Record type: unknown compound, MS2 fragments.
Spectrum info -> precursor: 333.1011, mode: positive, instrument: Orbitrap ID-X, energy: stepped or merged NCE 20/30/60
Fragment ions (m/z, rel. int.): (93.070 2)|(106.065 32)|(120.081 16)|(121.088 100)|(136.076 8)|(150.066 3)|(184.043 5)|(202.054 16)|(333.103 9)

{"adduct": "[M+H]+", "neutral_mass": "332.0943", "precursor_ion": "C15H17N4O3S+", "formula": "C15H16N4O3S", "name": "N-(3,4-DIMETHYLPHENYL)-2-METHYL-1-OXO-1H,2H-PYRROLO[1,2-D][1,2,4]TRIAZINE-7-SULFONAMIDE", "smiles": "Cc1ccc(NS(=O)(=O)c2cc3c(=O)n(C)ncn3c2)cc1C"}
